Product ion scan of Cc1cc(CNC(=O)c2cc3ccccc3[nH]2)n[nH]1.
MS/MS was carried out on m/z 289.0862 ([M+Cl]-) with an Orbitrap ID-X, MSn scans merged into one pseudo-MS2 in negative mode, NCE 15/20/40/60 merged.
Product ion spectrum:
159.056	100
41.998	26
253.110	26
116.051	11
